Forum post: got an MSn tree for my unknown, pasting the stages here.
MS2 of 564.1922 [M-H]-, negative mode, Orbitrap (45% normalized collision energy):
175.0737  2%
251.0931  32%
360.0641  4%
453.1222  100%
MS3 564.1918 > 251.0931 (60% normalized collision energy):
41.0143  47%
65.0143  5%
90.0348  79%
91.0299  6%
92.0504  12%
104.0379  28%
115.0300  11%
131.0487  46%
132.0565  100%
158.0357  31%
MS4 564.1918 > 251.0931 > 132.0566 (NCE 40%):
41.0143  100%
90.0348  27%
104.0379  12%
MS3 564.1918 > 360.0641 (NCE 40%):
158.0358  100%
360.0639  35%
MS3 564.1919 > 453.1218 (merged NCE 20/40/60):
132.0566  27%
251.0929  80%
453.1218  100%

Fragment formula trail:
C31H27ClN7O2- -(C6H9NO)-> C25H18ClN6O-
Q: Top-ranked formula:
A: C31H28ClN7O2
Q: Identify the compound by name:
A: THZ1
Q: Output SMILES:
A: CN(C)CC=CC(=O)Nc1ccc(C(=O)Nc2cccc(Nc3ncc(Cl)c(-c4c[nH]c5ccccc45)n3)c2)cc1
